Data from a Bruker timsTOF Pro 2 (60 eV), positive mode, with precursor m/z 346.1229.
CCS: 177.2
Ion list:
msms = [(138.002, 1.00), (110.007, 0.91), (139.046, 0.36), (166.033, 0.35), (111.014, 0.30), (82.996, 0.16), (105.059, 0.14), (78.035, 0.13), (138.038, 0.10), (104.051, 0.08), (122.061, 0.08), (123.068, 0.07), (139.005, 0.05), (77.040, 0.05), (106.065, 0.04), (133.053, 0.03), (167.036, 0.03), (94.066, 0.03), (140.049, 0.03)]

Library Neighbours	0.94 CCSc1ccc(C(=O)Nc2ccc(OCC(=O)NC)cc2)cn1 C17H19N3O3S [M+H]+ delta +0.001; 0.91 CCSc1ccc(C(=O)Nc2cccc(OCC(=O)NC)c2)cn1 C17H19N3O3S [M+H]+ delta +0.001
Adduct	[M+H]+
Candidate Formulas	C17H19N3O3S (+2.6 ppm), C16H21ClFNO4 (+3.8 ppm), C11H22Cl2FN5O2 (+6.3 ppm), C14H21ClFN5S (-9.8 ppm); 73 CHNOPSFCl formulas within 10 ppm
Formula	C17H19N3O3S
Fragments	139.046 C7H9NS+; 138.002 C6H4NOS+; 110.007 C5H4NS+
Diagnostic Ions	77.040 = phenyl
Smiles	CCSc1ccc(C(=O)Nc2ccc(OCC(N)=O)cc2C)cn1
